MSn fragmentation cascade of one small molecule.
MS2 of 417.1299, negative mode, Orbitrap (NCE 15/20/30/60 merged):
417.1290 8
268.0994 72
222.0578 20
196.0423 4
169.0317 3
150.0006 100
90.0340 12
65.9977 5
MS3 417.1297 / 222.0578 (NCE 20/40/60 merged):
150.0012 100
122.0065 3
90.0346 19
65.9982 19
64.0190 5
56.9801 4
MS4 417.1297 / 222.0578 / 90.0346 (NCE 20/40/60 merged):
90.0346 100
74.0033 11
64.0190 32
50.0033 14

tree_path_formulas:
C21H25N2O3S2-, minus C10H13NOS gives C11H12NO2S-
Precursor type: [M-H]-
Determine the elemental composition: C21H26N2O3S2
Give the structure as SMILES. CCOC(=O)c1c(NC(=S)NCc2ccccc2)sc2c1CC(C)(CC)OC2
Identified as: ethyl 2-(benzylcarbamothioylamino)-5-ethyl-5-methyl-4,7-dihydrothieno[2,3-c]pyran-3-carboxylate
